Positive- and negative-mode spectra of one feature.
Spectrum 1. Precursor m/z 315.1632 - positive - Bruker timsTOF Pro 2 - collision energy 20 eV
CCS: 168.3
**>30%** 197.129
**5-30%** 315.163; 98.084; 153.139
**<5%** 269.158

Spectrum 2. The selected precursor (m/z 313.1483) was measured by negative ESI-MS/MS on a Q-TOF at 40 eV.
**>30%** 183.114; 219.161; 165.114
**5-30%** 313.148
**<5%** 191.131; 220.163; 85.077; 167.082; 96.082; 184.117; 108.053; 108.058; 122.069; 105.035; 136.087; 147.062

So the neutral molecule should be 314.1559 from 315.1632 as [M+H]+; 314.1556 from 313.1483 as [M-H]-.
{"formula": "C14H20F2N4O2", "fragments": "from the [M-H]- precursor, 219.161 C12H19N4-; 191.131 C10H15N4-; 183.114 C9H15N2O2-; 165.114 C8H13N4-; 85.077 C4H9N2-", "smiles": "O=C(O)C(C1CC1)N1CCN(Cc2nccn2C(F)F)CC1"}
